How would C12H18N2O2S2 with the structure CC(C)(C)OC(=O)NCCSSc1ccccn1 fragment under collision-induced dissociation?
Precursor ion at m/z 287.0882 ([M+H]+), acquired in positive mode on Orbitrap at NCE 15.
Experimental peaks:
    peak_mz:187.0356 | rel:100 | ann:C7H11N2S2+
    peak_mz:231.0256 | rel:76 | ann:C8H11N2O2S2+
    peak_mz:141.9779 | rel:36 | ann:C5H4NS2+
    peak_mz:170.0092 | rel:12 | ann:C7H8NS2+
    peak_mz:143.9935 | rel:5 | ann:C5H6NS2+
    peak_mz:287.0882 | rel:3 | ann:C12H19N2O2S2+
    peak_mz:112.0214 | rel:3 | ann:C5H6NS+
